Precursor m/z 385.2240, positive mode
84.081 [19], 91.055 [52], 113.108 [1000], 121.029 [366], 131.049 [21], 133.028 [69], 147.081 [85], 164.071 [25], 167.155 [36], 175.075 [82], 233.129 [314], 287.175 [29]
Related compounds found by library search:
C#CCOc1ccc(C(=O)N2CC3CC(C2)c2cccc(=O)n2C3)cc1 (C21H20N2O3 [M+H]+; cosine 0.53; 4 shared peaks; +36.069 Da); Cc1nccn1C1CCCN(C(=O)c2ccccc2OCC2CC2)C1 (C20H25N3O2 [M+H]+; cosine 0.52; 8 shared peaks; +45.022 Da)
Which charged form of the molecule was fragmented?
[M+H]+
Candidate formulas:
C21H28N4O3 (+1.5 ppm), C14H33FN6OS2 (+6.8 ppm), C16H26F2N8O (-7.9 ppm); 58 CHNOPSFCl formulas within 10 ppm
Neutral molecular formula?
C21H28N4O3
Fragment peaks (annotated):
233.129 C13H17N2O2+, 175.075 C11H11O2+, 147.081 C10H11O+, 121.029 C7H5O2+, 113.108 C6H13N2+
Which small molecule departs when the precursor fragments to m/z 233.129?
C8H12N2O
Report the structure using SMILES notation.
CCc1noc(C(C)N2CCN(C(=O)c3ccccc3OCC3CC3)CC2)n1
MS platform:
Bruker timsTOF Pro 2
Which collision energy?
40 eV
CCS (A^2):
195.3
